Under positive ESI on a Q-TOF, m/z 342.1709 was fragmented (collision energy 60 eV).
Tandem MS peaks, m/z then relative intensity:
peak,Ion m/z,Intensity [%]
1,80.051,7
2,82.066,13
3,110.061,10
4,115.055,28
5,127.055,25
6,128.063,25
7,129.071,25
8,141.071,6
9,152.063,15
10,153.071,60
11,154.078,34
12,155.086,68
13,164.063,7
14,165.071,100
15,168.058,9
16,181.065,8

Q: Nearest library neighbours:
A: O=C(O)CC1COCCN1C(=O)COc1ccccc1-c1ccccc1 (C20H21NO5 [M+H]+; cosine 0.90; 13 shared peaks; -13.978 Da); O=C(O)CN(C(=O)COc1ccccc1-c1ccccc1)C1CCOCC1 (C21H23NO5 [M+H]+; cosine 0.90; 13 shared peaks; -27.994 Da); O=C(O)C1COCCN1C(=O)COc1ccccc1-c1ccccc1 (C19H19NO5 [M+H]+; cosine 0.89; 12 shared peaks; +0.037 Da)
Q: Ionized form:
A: [M+H]+
Q: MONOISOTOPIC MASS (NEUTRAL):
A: 341.1627
Q: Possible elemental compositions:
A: C11H25FN5O4P (+2.4 ppm), C20H23NO4 (+2.7 ppm), C12H27N3O6S (+4.6 ppm), C15H24ClN5O2 (+5.2 ppm), C18H22F3NO2 (+9.8 ppm); 41 CHNOPSFCl formulas within 10 ppm
Q: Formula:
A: C20H23NO4
Q: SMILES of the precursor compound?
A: COC1CC(CO)N(C(=O)COc2ccccc2-c2ccccc2)C1
